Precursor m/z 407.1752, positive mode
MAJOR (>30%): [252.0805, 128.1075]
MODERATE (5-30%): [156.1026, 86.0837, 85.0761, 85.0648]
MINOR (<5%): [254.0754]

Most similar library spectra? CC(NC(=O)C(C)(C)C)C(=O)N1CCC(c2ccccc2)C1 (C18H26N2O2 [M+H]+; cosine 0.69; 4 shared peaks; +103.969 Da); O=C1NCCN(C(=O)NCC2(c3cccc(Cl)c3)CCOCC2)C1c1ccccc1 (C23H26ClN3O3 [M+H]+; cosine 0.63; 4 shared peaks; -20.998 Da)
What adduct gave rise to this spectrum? [M+H]+
Assigned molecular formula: C19H26N4O4S
Assign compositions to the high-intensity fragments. 156.1026 C8H14NO2+, 128.1075 C7H14NO+, 86.0837 C4H10N2+, 85.0761 C4H9N2+, 85.0648 C5H9O+
What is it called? N-{1-[4-(4-cyanobenzenesulfonyl)piperazin-1-yl]-1-oxopropan-2-yl}-2,2-dimethylpropanamide
Structure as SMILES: CC(NC(=O)C(C)(C)C)C(=O)N1CCN(S(=O)(=O)c2ccc(C#N)cc2)CC1
Instrument: Bruker timsTOF Pro 2
Energy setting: 40 eV
CCS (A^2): 196.6
